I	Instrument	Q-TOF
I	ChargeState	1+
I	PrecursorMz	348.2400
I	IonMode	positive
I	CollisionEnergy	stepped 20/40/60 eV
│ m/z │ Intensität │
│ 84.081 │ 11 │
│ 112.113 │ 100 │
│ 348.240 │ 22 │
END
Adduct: [M+H]+
Candidate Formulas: C18H29N5O2 (+1.7 ppm), C13H30ClN9 (+4.2 ppm), C23H29N3 (-9.9 ppm); 14 CHNOPSFCl formulas within 10 ppm
Formula: C18H29N5O2
Diagnostic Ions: 84.081 = tetrahydropyridinium (piperidine type)
Smiles: CCN1CCCCC1C(=O)N1CCOC(c2ccnc(N(C)C)n2)C1
Name: 4-[4-(1-ethylpiperidine-2-carbonyl)morpholin-2-yl]-N,N-dimethylpyrimidin-2-amine
